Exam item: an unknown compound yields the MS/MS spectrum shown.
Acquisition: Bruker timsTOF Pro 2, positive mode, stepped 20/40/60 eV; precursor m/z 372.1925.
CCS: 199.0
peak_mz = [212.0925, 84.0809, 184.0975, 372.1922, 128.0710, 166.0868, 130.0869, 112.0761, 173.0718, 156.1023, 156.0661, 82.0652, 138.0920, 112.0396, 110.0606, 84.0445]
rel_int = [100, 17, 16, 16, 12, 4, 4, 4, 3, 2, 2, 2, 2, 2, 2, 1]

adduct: [M+H]+
precursor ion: C20H26N3O4+
fragments: 184.0975 C9H14NO3+, 128.0710 C6H10NO2+, 84.0809 C5H10N+
formula: C20H25N3O4
rdbe: 10
name: 3-methyl-1-(3-{3-[4-(propan-2-yl)phenyl]-1,2,4-oxadiazol-5-yl}propanoyl)pyrrolidine-3-carboxylic acid
smiles: CC(C)c1ccc(-c2noc(CCC(=O)N3CCC(C)(C(=O)O)C3)n2)cc1
